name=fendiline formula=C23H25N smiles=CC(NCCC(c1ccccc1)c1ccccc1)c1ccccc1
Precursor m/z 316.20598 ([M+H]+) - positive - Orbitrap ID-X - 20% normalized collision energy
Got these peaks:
• 316.20613[0.10]
• 212.14336[0.90]
• 195.11673[0.02]
• 167.08569[0.03]
• 117.06976[0.02]
• 105.06963[1.00]
• 91.05414[0.03]
